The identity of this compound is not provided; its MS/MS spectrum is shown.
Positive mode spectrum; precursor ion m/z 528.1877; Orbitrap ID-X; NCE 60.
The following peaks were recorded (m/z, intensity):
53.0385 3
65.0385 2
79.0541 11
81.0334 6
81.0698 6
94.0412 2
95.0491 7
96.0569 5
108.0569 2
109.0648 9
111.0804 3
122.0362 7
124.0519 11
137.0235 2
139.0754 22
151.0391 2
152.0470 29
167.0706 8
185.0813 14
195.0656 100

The [M+H]+ assignment implies a neutral mass of 528.1877 - 1.0073 = 527.1804 Da.
Mass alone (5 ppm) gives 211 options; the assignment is C27H29NO10, error +2.4 ppm, RDBE 14.
Explaining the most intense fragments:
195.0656 C10H11O4+, loss of C17H19NO6
185.0813 C9H13O4+, loss of C18H17NO6
152.0470 C8H8O3+, loss of C19H22NO7
139.0754 C8H11O2+, loss of C19H19NO8
124.0519 C7H8O2+, loss of C20H22NO8
On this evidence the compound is Pirozadil (C27H29NO10), SMILES C(=O)(OCc1cccc(COC(=O)c2cc(OC)c(OC)c(OC)c2)n1)c1cc(OC)c(OC)c(OC)c1.
